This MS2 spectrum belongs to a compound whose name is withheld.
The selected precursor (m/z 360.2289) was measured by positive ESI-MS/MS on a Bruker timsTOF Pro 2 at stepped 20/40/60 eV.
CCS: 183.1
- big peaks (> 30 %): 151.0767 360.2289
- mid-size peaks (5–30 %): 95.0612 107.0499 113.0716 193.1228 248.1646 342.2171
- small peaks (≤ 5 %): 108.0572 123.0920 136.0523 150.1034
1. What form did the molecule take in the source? [M+H]+
2. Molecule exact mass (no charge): 359.2209
3. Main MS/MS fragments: 342.2171 C20H28N3O2+, 193.1228 C12H17O2+, 151.0767 C9H11O2+, 107.0499 C7H7O+, 95.0612 C5H7N2+
4. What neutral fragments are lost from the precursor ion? H2O (water) to 342.2171
5. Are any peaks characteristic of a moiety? 107.0499 = hydroxybenzyl
6. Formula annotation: C20H29N3O3
7. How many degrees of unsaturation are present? 8
8. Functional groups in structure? methoxy, secondary amine, benzene ring, imidazole
9. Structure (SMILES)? CCC(Cc1ccc(OC)c(OC)c1)NC1CCOC1c1nccn1C
